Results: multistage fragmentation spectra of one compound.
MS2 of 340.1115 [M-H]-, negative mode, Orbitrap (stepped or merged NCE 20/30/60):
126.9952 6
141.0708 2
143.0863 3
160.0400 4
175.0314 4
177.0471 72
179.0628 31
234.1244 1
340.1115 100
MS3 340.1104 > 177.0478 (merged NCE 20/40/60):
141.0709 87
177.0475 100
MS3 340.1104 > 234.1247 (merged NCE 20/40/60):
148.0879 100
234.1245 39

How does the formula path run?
C20H19ClNO2- -(C9H9NO2)-> C11H10Cl-
1. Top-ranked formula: C20H20ClNO2
2. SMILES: CC(=O)c1cccc(NC(=O)C2(c3ccc(Cl)cc3)CCCC2)c1
